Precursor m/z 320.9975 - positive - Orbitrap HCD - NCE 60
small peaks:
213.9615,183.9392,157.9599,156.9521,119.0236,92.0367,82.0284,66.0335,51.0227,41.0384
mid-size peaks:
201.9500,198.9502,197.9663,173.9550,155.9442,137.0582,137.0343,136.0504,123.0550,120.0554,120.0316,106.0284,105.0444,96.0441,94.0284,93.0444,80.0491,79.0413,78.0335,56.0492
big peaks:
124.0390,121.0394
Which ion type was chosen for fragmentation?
[M+H]+
Exact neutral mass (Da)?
319.9909
What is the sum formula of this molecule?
C12H9BrN4O2
Calculated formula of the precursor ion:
C12H10BrN4O2+
Structural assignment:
O=C(NNC(=O)c1cncc(Br)c1)c1cccnc1
